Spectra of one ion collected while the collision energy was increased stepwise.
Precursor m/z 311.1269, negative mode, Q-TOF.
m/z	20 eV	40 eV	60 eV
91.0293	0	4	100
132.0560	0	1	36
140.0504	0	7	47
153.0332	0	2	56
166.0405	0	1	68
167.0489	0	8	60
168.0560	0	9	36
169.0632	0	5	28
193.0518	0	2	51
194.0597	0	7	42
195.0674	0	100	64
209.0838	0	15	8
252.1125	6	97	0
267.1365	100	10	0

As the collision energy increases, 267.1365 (C14H15N6-) gives way to 91.0293 (C5H3N2-) as the dominant ion.
What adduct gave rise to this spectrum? [M-H]-. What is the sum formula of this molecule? C15H16N6O2. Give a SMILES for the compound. CCn1nncc1C=Cc1cc(C(=O)O)c2c(C)nn(C)c2n1. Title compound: 6-[2-(1-ethyl-1H-1,2,3-triazol-5-yl)ethenyl]-1,3-dimethyl-1H-pyrazolo[3,4-b]pyridine-4-carboxylic acid.
